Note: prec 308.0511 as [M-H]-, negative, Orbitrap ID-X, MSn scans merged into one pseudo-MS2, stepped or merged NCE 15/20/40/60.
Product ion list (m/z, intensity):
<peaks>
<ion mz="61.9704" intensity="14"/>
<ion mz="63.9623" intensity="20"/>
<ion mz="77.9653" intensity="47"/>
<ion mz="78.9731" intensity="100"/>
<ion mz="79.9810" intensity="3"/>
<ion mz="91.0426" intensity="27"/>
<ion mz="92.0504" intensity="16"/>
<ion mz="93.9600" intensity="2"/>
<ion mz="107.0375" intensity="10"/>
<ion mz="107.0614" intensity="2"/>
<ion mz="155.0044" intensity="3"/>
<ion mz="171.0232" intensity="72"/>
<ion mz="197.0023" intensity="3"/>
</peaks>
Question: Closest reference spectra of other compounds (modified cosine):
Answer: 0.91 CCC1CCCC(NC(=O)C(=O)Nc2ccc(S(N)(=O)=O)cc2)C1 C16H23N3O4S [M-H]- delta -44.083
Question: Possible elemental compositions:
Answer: C13H12FN3O3S (+0.1 ppm), C9H15ClF3NO5 (-2.3 ppm), C8H19Cl2FN3O2P (+2.5 ppm); 33 CHNOPSFCl formulas within 5 ppm
Question: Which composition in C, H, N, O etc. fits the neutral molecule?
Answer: C13H12FN3O3S
Question: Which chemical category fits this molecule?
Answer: Benzene and substituted derivatives / Benzenesulfonamides
Question: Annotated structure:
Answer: NS(=O)(=O)c1ccc(NC(=O)Nc2ccc(F)cc2)cc1
